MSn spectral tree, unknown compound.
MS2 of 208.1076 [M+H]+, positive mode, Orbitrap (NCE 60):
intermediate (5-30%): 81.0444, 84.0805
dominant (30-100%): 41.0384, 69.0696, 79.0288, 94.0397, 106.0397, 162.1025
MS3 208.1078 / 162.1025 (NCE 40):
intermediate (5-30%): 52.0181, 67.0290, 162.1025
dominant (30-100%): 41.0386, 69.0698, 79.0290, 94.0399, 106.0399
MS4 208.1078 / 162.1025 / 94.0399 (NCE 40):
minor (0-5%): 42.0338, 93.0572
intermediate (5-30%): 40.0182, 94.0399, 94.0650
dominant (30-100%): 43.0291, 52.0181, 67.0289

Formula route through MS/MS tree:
C10H14N3O2+, minus CH2O2 gives C9H12N3+, minus C5H8 gives C4H4N3+
- Best-fit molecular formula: C10H13N3O2
- What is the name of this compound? 2-(piperidin-1-yl)pyrimidine-4-carboxylic acid
- Annotation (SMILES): OC(=O)c1ccnc(N2CCCCC2)n1
